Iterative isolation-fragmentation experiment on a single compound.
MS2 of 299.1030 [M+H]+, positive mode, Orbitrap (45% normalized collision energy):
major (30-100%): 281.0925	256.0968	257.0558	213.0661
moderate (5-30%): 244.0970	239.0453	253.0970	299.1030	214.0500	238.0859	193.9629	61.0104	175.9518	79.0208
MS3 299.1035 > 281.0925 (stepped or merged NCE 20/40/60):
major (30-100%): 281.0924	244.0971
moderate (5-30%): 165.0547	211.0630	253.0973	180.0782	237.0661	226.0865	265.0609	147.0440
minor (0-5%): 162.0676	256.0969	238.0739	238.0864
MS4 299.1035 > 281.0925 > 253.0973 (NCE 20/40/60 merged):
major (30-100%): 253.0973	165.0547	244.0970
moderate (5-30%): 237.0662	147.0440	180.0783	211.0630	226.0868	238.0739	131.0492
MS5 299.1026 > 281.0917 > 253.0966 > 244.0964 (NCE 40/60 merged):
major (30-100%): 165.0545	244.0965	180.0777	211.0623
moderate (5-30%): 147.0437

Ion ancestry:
C16H15N2O4+ -(H2O)-> C16H13N2O3+ -(CO)-> C15H13N2O2+
Formula: C16H14N2O4
Is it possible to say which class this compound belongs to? Organoheterocyclic compounds > Benzopyrans > 1-benzopyrans
2D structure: CC(C)c1ccc2oc3nc(N)c(C(=O)O)cc3c(=O)c2c1
Identity: amlexanox
